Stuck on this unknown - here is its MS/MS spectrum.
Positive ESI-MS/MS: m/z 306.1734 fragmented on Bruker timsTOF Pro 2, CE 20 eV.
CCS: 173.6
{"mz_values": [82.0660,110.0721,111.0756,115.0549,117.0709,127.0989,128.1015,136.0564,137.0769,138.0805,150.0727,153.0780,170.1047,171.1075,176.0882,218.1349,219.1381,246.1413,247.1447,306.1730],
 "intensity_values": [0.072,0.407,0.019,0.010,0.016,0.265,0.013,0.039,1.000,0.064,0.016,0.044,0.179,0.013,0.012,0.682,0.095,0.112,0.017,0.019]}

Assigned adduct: [M+H]+. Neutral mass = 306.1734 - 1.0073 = 305.1661 Da.
Candidates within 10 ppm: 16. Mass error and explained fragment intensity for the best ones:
C12H21F2N5O2 -0.7 ppm, 88%
C7H22ClF2N9 +2.1 ppm, 36%
C13H25FN3O2P -2.4 ppm, 73%
C15H20FN5O +3.1 ppm, 96%
C12H24FN5OS -8.0 ppm, 64%
Fragment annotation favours C15H20FN5O, with a +3.1 ppm error and RDBE of 8.
The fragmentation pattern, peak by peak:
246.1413 C14H17FN3+, loss of CH4N2O
170.1047 C6H12N5O+, loss of C9H9F
153.0780 C6H9N4O+, loss of C9H12FN
137.0769 C9H10F+, loss of C6H11N5O
127.0989 C5H11N4+, loss of C10H10FNO
In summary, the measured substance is Cc1cc(F)ccc1C(C)n1cc(C(C)(C)NC(N)=O)nn1, of composition C15H20FN5O.
